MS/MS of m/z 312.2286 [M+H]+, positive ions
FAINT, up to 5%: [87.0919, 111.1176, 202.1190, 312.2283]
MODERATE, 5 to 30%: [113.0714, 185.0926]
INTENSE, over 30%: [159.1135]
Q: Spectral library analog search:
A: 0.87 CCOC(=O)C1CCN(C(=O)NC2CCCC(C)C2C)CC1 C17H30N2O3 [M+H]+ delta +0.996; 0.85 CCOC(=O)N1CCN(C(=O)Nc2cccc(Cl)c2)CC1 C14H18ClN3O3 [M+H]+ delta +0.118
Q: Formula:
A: C16H29N3O3
Q: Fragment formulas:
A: 185.0926 C8H13N2O3+; 159.1135 C7H15N2O2+; 113.0714 C5H9N2O+
Q: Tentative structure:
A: CCOC(=O)N1CCN(C(=O)NC2CCC(C)CC2C)CC1
Q: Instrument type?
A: Bruker timsTOF Pro 2
Q: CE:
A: 20 eV
Q: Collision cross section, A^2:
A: 180.7
